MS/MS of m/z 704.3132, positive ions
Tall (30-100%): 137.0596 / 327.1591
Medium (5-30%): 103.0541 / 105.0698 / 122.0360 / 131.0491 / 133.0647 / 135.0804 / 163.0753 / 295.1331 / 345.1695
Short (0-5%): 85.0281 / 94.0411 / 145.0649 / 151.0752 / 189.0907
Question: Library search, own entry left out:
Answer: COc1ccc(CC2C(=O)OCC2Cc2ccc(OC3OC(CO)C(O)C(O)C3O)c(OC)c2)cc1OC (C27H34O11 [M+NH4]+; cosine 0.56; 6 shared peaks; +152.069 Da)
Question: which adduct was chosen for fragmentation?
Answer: [M+NH4]+
Question: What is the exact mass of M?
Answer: 686.2786
Question: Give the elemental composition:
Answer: C32H46O16
Question: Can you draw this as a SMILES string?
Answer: COc1cc(CC(COC2OC(CO)C(O)C(O)C2O)C(COC2OC(CO)C(O)C(O)C2O)Cc2ccc(O)c(OC)c2)ccc1O
Question: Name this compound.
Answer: Secoisolariciresinol diglucoside
Question: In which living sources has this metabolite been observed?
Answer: Linum usitatissimum
Question: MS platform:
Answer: Orbitrap ID-X
Question: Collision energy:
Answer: NCE 15/20/60 merged
